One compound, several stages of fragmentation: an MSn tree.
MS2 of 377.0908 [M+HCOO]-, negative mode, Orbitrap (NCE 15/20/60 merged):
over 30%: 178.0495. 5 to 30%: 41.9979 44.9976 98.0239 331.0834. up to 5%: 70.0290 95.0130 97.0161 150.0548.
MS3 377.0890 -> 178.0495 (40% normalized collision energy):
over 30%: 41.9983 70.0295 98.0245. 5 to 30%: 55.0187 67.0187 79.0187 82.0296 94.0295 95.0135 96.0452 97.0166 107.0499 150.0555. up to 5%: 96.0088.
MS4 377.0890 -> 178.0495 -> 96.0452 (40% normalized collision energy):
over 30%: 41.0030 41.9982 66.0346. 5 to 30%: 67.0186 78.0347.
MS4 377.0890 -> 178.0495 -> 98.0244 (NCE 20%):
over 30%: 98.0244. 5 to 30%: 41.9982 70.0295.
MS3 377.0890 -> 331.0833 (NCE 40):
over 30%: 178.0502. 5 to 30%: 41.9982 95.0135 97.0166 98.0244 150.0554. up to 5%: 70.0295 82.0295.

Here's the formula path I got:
C18H18ClN2O5- -(CH2O2)-> C17H16ClN2O3-
1. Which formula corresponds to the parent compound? C17H17ClN2O3
2. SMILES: Cc1ccc(N2CC(C(=O)NCc3ccco3)CC2=O)cc1Cl
